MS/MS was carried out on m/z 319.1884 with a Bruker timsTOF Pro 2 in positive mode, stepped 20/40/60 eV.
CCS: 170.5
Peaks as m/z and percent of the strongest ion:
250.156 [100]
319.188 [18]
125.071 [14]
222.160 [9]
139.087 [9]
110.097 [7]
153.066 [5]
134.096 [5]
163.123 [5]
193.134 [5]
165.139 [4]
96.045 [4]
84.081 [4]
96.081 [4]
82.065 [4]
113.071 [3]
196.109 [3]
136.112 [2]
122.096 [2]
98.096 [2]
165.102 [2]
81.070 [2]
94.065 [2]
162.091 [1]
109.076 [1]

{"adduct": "[M+H]+", "candidate_formulas": "C14H26F4O3 (-2.1 ppm), C15H22N6O2 (+2.2 ppm), C15H24F6 (+9.1 ppm), C16H27FO5 (-9.8 ppm), C13H21F3N6 (+9.9 ppm); 26 CHNOPSFCl formulas within 10 ppm", "formula": "C15H22N6O2", "precursor_ion": "C15H23N6O2+", "smiles": "n1(C)c(=O)cc(CN2CCCCC2Cn2cncn2)n(C)c1=O"}
